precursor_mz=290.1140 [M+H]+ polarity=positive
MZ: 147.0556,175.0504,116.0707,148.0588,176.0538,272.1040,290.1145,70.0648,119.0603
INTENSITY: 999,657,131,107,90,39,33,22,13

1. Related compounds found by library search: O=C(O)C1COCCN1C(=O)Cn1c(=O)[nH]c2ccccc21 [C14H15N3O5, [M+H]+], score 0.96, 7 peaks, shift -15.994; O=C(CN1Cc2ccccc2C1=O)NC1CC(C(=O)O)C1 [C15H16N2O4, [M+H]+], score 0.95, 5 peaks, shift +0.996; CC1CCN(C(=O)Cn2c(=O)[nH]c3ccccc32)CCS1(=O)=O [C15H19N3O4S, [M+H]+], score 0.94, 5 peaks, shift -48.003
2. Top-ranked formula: C14H15N3O4
3. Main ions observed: 272.1040 C14H14N3O3+; 175.0504 C9H7N2O2+; 147.0556 C8H7N2O+; 116.0707 C5H10NO2+
4. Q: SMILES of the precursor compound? c12ccccc1[nH]c(=O)n2CC(=O)N(CC(=O)O)C1CC1
5. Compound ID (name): 2-[N-cyclopropyl-2-(2-oxo-2,3-dihydro-1H-1,3-benzodiazol-1-yl)acetamido]acetic acid
6. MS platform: Bruker timsTOF Pro 2
7. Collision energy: 20 eV
8. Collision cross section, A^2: 162.7
